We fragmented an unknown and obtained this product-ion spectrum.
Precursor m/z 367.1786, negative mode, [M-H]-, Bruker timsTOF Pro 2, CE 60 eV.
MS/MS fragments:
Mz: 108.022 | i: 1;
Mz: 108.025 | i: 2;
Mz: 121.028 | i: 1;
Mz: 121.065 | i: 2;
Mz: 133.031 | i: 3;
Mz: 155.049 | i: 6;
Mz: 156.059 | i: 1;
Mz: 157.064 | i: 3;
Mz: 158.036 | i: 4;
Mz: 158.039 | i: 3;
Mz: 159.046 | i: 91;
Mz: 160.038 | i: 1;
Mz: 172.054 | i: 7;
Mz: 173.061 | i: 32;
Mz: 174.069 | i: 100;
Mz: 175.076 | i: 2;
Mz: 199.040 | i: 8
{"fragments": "199.040 C12H7O3-; 174.069 C9H8N3O-; 173.061 C11H9O2-; 159.046 C10H7O2-; 155.049 C11H7O-", "formula": "C20H24N4O3", "smiles": "COc1ccc2c(c1)C1(CCO2)CC1C(=O)NC1CCc2nc(C)nn2C1"}
